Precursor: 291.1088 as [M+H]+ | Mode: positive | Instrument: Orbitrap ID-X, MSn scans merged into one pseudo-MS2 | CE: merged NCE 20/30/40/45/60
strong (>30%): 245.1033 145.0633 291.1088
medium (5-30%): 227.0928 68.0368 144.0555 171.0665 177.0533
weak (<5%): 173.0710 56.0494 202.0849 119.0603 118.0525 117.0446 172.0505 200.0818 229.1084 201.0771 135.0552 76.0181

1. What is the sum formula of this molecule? C13H14N4O4
2. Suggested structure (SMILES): CC(O)(CNC(=O)c1ccc(-n2ccnc2)nc1)C(=O)O
